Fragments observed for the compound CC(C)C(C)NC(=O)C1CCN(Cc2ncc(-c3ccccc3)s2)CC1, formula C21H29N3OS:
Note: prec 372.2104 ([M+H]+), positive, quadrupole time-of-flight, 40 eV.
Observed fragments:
96.0814 11
98.0607 3
112.0764 4
123.0925 2
126.0922 16
147.0272 8
168.1393 5
174.0379 64
182.1545 3
211.1812 100
Ion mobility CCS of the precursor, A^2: 199.9
